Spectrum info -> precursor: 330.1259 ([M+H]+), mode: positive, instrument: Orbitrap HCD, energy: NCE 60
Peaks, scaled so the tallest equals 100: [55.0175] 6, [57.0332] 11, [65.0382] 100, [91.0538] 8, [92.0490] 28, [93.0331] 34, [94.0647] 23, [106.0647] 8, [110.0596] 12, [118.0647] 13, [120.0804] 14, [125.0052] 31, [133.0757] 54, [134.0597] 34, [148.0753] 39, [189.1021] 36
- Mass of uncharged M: 329.1198
- formula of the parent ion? C17H20N3O2S+
- Assign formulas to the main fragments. 189.1021 C11H13N2O+, 148.0753 C9H10NO+, 134.0597 C8H8NO+, 133.0757 C8H9N2+, 125.0052 C6H5OS+, 120.0804 C8H10N+, 94.0647 C6H8N+, 92.0490 C6H6N+
- Which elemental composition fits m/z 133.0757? C8H9N2+
- what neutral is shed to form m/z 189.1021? C6H7NOS
- Neutral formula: C17H19N3O2S
- How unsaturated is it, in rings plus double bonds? 10
- Identify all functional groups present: amide; benzene ring; thiophene
- Translate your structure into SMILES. CCC(=O)Nc1ccc(C(C)=NNC(=O)c2ccc(C)s2)cc1
